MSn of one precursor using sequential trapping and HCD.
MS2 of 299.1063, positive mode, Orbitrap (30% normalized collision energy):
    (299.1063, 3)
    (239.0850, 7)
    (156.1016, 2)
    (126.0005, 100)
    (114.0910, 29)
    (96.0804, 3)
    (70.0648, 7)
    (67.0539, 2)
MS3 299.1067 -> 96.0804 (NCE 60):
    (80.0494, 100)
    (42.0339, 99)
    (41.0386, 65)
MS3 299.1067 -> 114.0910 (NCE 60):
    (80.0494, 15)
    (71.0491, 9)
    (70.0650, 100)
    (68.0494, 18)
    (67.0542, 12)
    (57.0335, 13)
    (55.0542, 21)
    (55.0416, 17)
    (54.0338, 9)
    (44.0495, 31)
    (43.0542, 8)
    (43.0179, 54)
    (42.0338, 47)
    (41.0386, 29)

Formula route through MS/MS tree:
C13H19N2O4S+ -(C7H9NO4S)-> C6H10N+
C13H19N2O4S+ -(C7H7NO3S)-> C6H12NO+
1. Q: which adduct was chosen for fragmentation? [M+H]+
2. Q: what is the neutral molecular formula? C13H18N2O4S
3. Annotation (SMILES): Cc1nscc1C(=O)N(CCC(=O)O)CC1CCCO1
